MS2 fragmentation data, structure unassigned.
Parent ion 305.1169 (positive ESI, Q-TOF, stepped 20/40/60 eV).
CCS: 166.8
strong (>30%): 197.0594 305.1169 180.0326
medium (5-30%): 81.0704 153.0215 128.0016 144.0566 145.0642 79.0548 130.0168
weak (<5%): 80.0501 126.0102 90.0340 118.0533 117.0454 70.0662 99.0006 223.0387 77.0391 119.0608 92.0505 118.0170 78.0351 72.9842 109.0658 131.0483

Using [M+H]+, the arithmetic 305.1169 - 1.0073 gives 304.1096 Da for M.
Taking C15H17ClN4O from the 53 candidates at 10 ppm (+1.8 ppm error, RDBE 9).
Assigned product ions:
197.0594 C8H10ClN4+, loss of C7H8O
180.0326 C8H7ClN3+, loss of C7H11NO
117.0454 C7H5N2+, loss of C8H13ClN2O
90.0340 C6H4N+, loss of C9H14ClN3O
81.0704 C6H9+, loss of C9H9ClN4O
80.0501 C5H6N+, loss of C10H12ClN3O
79.0548 C6H7+, loss of C9H11ClN4O
Substructure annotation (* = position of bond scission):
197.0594 *NCCc1cnc2c(Cl)cnn2c1
180.0326 *CCc1cnc2c(Cl)cnn2c1
81.0704 *C1CC=CCC1
79.0548 *C1CC=CCC1
The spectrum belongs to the C15H17ClN4O compound O=C(NCCc1cnc2c(Cl)cnn2c1)C1CC=CCC1.
